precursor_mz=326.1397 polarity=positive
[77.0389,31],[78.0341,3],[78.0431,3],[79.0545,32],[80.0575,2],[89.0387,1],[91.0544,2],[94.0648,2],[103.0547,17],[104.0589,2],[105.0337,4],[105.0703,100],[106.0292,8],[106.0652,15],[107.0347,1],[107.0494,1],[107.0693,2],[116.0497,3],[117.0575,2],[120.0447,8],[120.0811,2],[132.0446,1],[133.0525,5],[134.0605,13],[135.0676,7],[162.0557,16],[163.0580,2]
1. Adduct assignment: [M+H]+
2. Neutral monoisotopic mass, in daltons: 325.1314
3. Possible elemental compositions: C17H24FNS2 (-3.1 ppm), C19H19NO4 (+3.1 ppm), C14H19F4NO3 (+7.1 ppm); 43 CHNOPSFCl formulas within 10 ppm
4. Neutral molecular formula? C19H19NO4
5. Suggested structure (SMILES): COC(=O)c1cccc2c1OCCN2C(=O)Cc1ccccc1C
6. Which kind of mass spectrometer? Bruker timsTOF Pro 2
7. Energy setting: 60 eV
8. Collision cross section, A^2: 177.6
